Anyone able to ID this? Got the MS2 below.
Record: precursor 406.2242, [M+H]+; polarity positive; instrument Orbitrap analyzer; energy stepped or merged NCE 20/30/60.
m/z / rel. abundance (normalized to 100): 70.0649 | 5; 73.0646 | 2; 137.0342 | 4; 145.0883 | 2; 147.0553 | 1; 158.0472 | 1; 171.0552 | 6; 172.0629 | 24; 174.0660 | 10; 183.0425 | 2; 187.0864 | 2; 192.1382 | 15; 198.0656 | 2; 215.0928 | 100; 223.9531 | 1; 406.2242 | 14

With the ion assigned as [M+H]+, the free molecule has mass 406.2242 - 1.0073 = 405.2169.
Taking C23H27N5O2 from the 34 candidates at 5 ppm (+1.1 ppm error, RDBE 13).
My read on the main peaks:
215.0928 C11H11N4O+, loss of C12H17NO
192.1382 C12H18NO+, loss of C11H10N4O
174.0660 C9H8N3O+, loss of C14H20N2O
171.0552 C10H7N2O+, loss of C13H21N3O
70.0649 C4H8N+, loss of C19H20N4O2; pyrrolinium (proline/pyrrolidine immonium)
Taken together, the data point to COc1cccc(CC2CCCN2C(=O)Nc2ccc(-n3nc(C)cc3C)nc2)c1 (C23H27N5O2).
Without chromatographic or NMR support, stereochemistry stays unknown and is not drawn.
